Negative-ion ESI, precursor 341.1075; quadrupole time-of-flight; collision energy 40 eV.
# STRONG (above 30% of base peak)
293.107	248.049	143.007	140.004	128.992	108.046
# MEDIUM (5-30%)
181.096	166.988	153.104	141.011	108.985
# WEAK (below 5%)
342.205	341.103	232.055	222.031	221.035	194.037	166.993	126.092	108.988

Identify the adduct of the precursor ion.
[M-H]-
Uncharged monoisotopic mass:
342.1146
Which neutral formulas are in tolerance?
C16H20ClFN2O3 (+0.4 ppm), C10H18N10S2 (-2.8 ppm), C13H21ClF2N2O4 (-3.0 ppm), C11H20F2N4O4S (-7.5 ppm), C16H19FO7 (+9.6 ppm); 73 CHNOPSFCl formulas within 10 ppm
Composition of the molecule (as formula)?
C16H20ClFN2O3
Elemental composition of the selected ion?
C16H19ClFN2O3-
Major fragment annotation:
153.104 C8H13N2O-, 143.007 C7H5ClF-, 128.992 C6H3ClF-, 108.985 C6H2Cl-, 108.046 C6H6NO-
Functional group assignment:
carboxylic acid, amide, tertiary amine, benzene ring, piperidine, aryl fluoride, aryl chloride
Can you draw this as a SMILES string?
CN(C)C(=O)C1CCC(C(=O)O)N(Cc2ccc(Cl)cc2F)C1
